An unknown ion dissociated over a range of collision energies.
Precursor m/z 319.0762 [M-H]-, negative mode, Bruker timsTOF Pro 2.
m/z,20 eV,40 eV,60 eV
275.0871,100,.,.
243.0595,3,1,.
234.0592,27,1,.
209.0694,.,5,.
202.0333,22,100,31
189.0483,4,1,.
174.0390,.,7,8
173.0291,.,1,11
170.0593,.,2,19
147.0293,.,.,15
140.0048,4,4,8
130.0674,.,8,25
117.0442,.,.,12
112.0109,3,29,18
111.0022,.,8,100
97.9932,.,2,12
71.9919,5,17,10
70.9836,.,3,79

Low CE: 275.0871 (C14H15N2O2S-) most intense. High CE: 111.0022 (C4H3N2S-) most intense.
Formula: C15H16N2O4S
Smiles: COC(C)(C(=O)NCc1nc(C(=O)O)cs1)c1ccccc1
